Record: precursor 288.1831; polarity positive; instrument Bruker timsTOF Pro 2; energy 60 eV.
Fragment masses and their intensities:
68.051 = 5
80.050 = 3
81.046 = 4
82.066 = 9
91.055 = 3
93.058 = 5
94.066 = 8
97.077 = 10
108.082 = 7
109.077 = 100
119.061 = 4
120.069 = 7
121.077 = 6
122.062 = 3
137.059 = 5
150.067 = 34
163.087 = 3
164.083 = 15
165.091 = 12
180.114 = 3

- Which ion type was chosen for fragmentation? [M+H]+
- Best-fit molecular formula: C15H21N5O
- Please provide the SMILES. Cc1n[nH]c(C)c1CNC(=O)c1cnc(C(C)(C)C)nc1
- Compound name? 2-tert-butyl-N-[(3,5-dimethyl-1H-pyrazol-4-yl)methyl]pyrimidine-5-carboxamide
